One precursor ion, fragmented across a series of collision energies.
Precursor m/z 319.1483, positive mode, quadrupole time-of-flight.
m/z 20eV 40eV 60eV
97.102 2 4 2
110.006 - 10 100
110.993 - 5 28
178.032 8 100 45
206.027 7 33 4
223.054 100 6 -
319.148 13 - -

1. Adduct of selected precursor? [M+H]+
2. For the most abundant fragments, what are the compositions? 223.054 C10H11N2O2S+; 206.027 C10H8NO2S+; 178.032 C9H8NOS+
3. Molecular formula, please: C17H22N2O2S
4. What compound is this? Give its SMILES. Cc1oc(-c2ccsc2)nc1CC(=O)NC1(C)CCCCC1
